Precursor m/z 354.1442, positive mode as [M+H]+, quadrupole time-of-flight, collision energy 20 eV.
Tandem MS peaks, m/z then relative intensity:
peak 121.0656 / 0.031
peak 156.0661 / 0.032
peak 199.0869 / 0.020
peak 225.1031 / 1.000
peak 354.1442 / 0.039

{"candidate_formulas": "C19H19N3O4 (-1.8 ppm), C15H26F2NO2PS (-5.9 ppm), C22H18F3N (-6.3 ppm); 66 CHNOPSFCl formulas within 10 ppm", "formula": "C19H19N3O4", "fragments": "225.1031 C14H13N2O+; 156.0661 C7H10NO3+", "smiles": "CC(NC(=O)C1(C(=O)O)CC1)c1ccc(NC(=O)c2ccncc2)cc1", "name": "1-({1-[4-(pyridine-4-amido)phenyl]ethyl}carbamoyl)cyclopropane-1-carboxylic acid"}
